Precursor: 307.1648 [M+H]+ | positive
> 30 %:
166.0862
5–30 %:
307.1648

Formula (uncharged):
C16H22N2O4
What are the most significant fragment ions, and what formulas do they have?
166.0862 C9H12NO2+
SMILES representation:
O=C(NCC1COc2ccccc2O1)NC1CCC(O)CC1
Instrument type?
Orbitrap ID-X
Which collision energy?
NCE 20
